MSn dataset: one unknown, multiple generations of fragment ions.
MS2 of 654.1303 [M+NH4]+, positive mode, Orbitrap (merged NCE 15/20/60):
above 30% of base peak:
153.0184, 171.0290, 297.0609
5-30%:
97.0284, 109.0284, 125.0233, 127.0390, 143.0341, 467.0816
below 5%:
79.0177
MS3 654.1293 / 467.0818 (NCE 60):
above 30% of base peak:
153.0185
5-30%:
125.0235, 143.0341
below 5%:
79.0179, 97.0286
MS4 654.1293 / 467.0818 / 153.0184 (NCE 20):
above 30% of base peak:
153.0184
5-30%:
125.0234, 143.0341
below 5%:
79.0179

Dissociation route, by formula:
C27H28NO18+, minus C7H9NO5 gives C20H19O13+, minus C13H14O9 gives C7H5O4+
1. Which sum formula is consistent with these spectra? C27H24O18
2. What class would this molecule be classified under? Phenylpropanoids and polyketides > Tannins
3. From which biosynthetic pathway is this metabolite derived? Shikimates and Phenylpropanoids; Phenolic acids (C6-C1)
4. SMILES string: O=C(OCC1OC(OC(=O)c2cc(O)c(O)c(O)c2)C(O)C(OC(=O)c2cc(O)c(O)c(O)c2)C1O)c1cc(O)c(O)c(O)c1
5. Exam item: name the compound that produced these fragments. 1,3,6-Tris-o-(3,4,5-trihydroxybenzoyl)hexopyranose
